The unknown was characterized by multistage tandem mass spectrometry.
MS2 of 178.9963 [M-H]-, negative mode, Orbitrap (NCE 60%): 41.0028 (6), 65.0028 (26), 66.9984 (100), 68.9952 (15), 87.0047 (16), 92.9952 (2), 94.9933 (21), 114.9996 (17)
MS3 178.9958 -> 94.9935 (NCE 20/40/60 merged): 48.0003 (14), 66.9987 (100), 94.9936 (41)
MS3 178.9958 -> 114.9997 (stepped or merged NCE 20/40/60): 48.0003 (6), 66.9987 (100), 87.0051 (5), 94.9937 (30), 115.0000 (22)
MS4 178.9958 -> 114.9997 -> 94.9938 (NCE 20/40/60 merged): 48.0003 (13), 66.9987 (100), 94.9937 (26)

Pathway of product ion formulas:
C6H2F3O3- -(CH2F2O2)-> C5FO-
C6H2F3O3- -(CHFO2)-> C5HF2O- -(FH)-> C5FO-
Formula	C6H3F3O3
Smiles	O=C(O)c1ccc(C(F)(F)F)o1
